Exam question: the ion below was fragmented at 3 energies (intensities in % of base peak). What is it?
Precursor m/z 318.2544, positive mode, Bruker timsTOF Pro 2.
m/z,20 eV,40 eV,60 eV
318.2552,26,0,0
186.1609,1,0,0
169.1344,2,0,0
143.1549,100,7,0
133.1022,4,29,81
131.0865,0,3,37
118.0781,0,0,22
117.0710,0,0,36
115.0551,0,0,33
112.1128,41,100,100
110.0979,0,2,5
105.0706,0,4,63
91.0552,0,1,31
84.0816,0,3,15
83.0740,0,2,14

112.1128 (C7H14N+) becomes the base peak at high energy, while 143.1549 (C8H19N2+) holds that role at low energy.
How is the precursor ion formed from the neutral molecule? [M+H]+
Formula: C19H31N3O
Assigned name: 1-[1-(2,5-dimethylphenyl)ethyl]-3-(1,3-dimethylpiperidin-4-yl)-3-methylurea
Can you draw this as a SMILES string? Cc1ccc(C)c(C(C)NC(=O)N(C)C2CCN(C)CC2C)c1
